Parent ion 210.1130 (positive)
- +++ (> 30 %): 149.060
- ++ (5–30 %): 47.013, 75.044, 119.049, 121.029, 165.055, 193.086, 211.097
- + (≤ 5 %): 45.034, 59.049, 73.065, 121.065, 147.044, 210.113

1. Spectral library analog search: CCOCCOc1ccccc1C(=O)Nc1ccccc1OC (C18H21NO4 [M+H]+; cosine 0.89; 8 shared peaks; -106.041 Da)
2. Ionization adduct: [M+H]+
3. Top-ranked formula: C11H15NO3
4. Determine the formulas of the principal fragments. 193.086 C11H13O3+, 165.055 C9H9O3+, 149.060 C9H9O2+, 119.049 C8H7O+, 75.044 C3H7O2+
5. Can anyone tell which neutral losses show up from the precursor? H3N (ammonia) to 193.086
6. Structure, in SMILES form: CCOCCOc1ccccc1C(N)=O
7. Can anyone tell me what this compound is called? Etosalamide
8. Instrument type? Orbitrap ID-X
9. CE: NCE 15%
